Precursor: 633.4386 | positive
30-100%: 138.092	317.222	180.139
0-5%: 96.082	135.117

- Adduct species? [2M+H]+
- neutral_monoisotopic_mass: 316.2151
- Chemical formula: C19H28N2O2
- Rings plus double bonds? 7
- Give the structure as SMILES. C1C2CC3CC(C2)C(C(=O)NC(C)(C)c2c(C)noc2C)C1C3
- Which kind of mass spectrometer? Bruker timsTOF Pro 2
- Energy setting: 60 eV
- Collision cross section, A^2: 254.4
